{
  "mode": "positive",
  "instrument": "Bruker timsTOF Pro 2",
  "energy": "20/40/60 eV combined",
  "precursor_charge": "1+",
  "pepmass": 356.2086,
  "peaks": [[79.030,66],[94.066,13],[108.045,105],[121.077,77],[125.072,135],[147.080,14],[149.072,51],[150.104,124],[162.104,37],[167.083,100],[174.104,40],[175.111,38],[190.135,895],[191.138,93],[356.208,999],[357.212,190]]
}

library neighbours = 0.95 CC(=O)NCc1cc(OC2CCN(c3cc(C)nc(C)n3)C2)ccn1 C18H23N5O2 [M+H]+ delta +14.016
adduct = [M+H]+
formula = C19H25N5O2
smiles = n1ccc(N2CCC(Oc3ccnc(CNC(C)=O)c3)C2)nc1C(C)C
